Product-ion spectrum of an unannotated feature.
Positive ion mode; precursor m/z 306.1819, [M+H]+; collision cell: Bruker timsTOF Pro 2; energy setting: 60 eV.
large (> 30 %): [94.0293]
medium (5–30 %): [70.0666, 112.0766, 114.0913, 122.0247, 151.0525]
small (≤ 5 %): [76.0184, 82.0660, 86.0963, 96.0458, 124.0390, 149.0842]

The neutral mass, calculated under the [M+H]+ assumption, is 306.1819 - 1.0073 = 305.1746 Da.
Filtering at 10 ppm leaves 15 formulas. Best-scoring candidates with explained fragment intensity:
C9H23N9OS 0.0 ppm, 87%
C16H23N3O3 +2.2 ppm, 100%
C10H24N7O2P +5.6 ppm, 81%
Fragment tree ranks C16H23N3O3 first (+2.2 ppm, RDBE 7).
Observed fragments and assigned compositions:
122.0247 C6H4NO2+, loss of C10H20N2O
114.0913 C6H12NO+, loss of C10H12N2O2
112.0766 C6H10NO+, loss of C10H14N2O2
94.0293 C5H4NO+, loss of C11H20N2O2
70.0666 C4H8N+, loss of C12H16N2O3
Compound: CN1CCOC(CN(CC2CC2)C(=O)c2cncc(O)c2)C1; Formula: C16H23N3O3
